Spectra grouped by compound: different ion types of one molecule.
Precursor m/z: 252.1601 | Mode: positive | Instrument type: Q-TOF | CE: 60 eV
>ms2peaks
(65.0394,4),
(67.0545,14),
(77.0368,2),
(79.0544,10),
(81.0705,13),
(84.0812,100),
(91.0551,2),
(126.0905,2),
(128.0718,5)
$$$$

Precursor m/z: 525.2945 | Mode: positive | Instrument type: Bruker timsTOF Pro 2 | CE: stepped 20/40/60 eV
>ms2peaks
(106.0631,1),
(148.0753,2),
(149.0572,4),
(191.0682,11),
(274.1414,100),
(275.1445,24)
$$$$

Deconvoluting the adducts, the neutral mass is 251.1528 from 252.1601 as [M+H]+; 251.1526 from 525.2945 as [2M+Na]+.
Formula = C14H21NO3
Fragments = from the [2M+Na]+ precursor, 274.1414 C14H21NNaO3+; 191.0682 C9H12NaO3+; 149.0572 C7H10NaO2+
Smiles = O=C(O)CC1CCCCN1C(=O)CC1C=CCC1
